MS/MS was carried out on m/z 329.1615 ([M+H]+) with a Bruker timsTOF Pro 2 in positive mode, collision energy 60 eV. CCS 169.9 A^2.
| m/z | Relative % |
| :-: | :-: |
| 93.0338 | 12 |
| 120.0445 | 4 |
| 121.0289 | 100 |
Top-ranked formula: C17H20N4O3. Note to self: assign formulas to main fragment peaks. 121.0289 C7H5O2+, 120.0445 C7H6NO+, 93.0338 C6H5O+. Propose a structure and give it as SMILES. NC(=O)COc1ccc(C(=O)N2CCCC(n3ccnc3)C2)cc1. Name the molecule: 2-{4-[3-(1H-imidazol-1-yl)piperidine-1-carbonyl]phenoxy}acetamide.
